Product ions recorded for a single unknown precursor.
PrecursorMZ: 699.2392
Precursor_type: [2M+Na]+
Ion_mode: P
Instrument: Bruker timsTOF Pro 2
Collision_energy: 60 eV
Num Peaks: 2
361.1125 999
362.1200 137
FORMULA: C17H17F3N2O2
NAME: 4-(2-methylphenyl)-1-[5-(trifluoromethyl)-1,3-oxazole-4-carbonyl]piperidine
SMILES: Cc1ccccc1C1CCN(C(=O)c2ncoc2C(F)(F)F)CC1
